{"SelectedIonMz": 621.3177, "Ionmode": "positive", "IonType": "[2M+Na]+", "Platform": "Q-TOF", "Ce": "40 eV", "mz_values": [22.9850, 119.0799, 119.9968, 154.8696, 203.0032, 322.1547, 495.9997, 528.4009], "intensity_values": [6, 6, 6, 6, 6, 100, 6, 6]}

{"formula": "C17H21N3O2", "smiles": "n1ccc(C2CCN(C(=O)C(C)c3cccc(OC)c3)C2)[nH]1"}
